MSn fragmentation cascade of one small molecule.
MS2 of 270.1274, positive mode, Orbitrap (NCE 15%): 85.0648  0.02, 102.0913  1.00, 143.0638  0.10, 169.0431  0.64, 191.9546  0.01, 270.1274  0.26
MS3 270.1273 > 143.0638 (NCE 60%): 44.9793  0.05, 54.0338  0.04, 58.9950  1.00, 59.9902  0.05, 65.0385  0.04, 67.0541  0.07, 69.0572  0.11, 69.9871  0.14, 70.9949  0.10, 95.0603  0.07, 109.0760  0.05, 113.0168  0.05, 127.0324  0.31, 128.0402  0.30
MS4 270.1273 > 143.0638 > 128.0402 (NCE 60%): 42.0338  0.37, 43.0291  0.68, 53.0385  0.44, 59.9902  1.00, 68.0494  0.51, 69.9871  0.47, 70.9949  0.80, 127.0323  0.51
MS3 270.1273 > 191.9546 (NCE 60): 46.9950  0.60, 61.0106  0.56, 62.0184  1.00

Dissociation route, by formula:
C12H20N3O2S+ -(C6H9NO2)-> C6H11N2S+ -(CH3)-> C5H8N2S+
Identify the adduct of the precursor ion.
[M+H]+
Formula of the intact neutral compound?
C12H19N3O2S
Translate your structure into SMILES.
CCc1nc(NC(=O)NCC2CCCO2)sc1C
